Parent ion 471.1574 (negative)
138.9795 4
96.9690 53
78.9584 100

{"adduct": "[M-H]-", "candidate_formulas": "C16H33Cl2F3N4O2S (-1.4 ppm), C22H30FO8P (-3.3 ppm), C15H30ClF4N4O4P (+3.7 ppm), C14H26ClF5N6O4 (+4.8 ppm); 160 CHNOPSFCl formulas within 5 ppm", "formula": "C22H30FO8P", "diagnostic_ions": "96.9690 = dihydrogen phosphate; 78.9584 = metaphosphate", "class": "Steroids and steroid derivatives / Pregnane steroids", "smiles": "CC1CC2C3CCC4=CC(=O)C=CC4(C)C3(F)C(O)CC2(C)C1(O)C(=O)COP(=O)(O)O", "instrument": "Orbitrap ID-X", "collision_energy": "NCE 45"}
